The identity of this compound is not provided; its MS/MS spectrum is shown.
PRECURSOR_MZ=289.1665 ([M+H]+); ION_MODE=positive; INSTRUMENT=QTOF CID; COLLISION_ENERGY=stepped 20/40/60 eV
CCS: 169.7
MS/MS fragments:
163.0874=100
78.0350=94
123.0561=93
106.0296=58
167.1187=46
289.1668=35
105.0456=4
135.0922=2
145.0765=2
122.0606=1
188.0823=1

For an [M+H]+ ion, the uncharged species has mass 289.1665 - 1.0073 = 288.1592 Da.
15 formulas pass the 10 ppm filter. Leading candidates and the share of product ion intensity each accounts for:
C12H21FN4O3 -1.9 ppm, 59%
C15H20N4O2 +2.1 ppm, 100%
C13H25N2O3P -3.7 ppm, 59%
C10H21ClN8 +5.0 ppm, 87%
C8H17FN10O +7.4 ppm, 100%
Parsimony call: C15H20N4O2 (+2.1 ppm, RDBE 8) beats C8H17FN10O, which covers the fragments equally but needs more heteroatom kinds.
Peak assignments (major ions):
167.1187 C9H15N2O+, loss of C6H6N2O
163.0874 C9H11N2O+, loss of C6H10N2O
123.0561 C6H7N2O+, loss of C9H14N2O
106.0296 C6H4NO+, loss of C9H17N3O
78.0350 C5H4N+, loss of C10H17N3O2
Fragment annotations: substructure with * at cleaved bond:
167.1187 *C(C)(C)c1noc(C(C)(C)C)n1
163.0874 *C(C)(C)NC(=O)c1ccccn1
106.0296 *C(=O)c1ccccn1
78.0350 *c1ccccn1
The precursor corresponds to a C15H20N4O2 species with structure CC(C)(C)c1nc(C(C)(C)NC(=O)c2ccccn2)no1.
